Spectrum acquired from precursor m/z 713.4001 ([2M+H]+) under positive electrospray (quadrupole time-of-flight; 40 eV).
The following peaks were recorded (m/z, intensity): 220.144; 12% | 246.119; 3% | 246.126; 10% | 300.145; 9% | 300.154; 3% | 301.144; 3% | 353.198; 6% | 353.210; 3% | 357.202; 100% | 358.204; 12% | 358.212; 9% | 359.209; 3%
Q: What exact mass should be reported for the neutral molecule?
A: 356.1961
Q: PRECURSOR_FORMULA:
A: C36H49N12O4+
Q: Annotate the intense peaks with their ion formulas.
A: 357.202 C18H25N6O2+; 300.145 C15H18N5O2+; 246.126 C13H16N3O2+; 220.144 C12H18N3O+
Q: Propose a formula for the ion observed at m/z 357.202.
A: C18H25N6O2+
Q: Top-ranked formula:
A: C18H24N6O2
Q: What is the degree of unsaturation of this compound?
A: 10
Q: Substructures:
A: amide, lactam, imidazole, pyrazole
Q: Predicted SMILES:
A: Cc1c(NC(=O)C2CCC(=O)N(C3CC3)C2c2nccn2C)cnn1C
